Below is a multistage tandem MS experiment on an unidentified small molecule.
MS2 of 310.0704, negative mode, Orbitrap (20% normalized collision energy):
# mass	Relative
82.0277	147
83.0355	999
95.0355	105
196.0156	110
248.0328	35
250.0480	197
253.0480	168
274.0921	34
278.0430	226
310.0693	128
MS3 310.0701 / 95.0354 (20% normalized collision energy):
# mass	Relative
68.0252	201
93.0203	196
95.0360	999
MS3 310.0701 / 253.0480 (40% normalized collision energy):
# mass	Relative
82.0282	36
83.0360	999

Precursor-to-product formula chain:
C12H13ClN5O3-, minus C9H10ClNO3 gives C3H3N4-
C12H13ClN5O3-, minus C2H3NO gives C10H10ClN4O2-
Adduct: [M-H]-
Formula: C12H14ClN5O3
Smiles: COc1cc(CNc2ncn[nH]2)cc(Cl)c1OCC(N)=O
Name: 2-{2-chloro-6-methoxy-4-[(1H-1,2,4-triazol-3-ylamino)methyl]phenoxy}acetamide
